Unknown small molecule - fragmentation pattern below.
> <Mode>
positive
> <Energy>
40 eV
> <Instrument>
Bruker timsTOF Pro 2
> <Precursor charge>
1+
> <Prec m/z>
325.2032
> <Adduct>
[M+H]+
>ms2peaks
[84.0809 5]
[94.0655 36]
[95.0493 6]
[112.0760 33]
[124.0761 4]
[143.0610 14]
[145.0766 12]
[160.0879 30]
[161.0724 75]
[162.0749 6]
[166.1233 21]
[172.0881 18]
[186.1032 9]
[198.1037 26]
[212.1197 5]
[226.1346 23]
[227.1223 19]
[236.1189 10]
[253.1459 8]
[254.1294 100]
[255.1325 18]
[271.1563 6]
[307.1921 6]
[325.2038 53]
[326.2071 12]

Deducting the [M+H]+ adduct from the precursor gives 325.2032 - 1.0073 = 324.1959 Da.
For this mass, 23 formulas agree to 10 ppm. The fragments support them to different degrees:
C17H29N2O2P -2.3 ppm, 57%
C19H24N4O +2.8 ppm, 89%
C9H22F2N10O +4.0 ppm, 58%
C12H21FN10 +7.6 ppm, 55%
Result: C19H24N4O explains the most MS/MS signal at +2.8 ppm, RDBE 10.
Fragment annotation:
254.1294 C15H16N3O+, loss of C4H9N
198.1037 C12H12N3+, loss of C7H13NO
160.0879 C9H10N3+, loss of C10H15NO
112.0760 C6H10NO+, loss of C13H15N3
94.0655 C6H8N+, loss of C13H17N3O
Each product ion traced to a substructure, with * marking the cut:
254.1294 *C(=O)C1CCCN(c2ncnc3cccc(C)c23)C1
160.0879 *N(*)c1ncnc2cccc(C)c12
Structure: Cc1cccc2ncnc(N3CCCC(C(=O)NCC4CC4)C3)c12 (C19H24N4O).
